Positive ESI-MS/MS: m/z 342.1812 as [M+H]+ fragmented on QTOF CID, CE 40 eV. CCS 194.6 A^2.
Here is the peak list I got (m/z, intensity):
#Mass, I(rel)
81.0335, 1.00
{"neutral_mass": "341.1739", "formula": "C19H23N3O3", "fragments": "81.0335 C5H5O+", "groups": "amide, tertiary amine, pyridine, piperazine, furan", "smiles": "O=C(c1ccnc(OC2CCC2)c1)N1CCN(Cc2ccco2)CC1"}
